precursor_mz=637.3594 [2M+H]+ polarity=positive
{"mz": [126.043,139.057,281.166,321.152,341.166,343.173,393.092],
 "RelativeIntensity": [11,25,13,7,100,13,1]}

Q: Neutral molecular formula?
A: C15H24F2N2O3
Q: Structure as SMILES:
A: NC(=O)CC1CCCN(C(=O)C(F)(F)C2(O)CCCC2)CC1
Q: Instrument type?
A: Bruker timsTOF Pro 2
Q: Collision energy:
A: 60 eV
Q: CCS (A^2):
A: 229.8
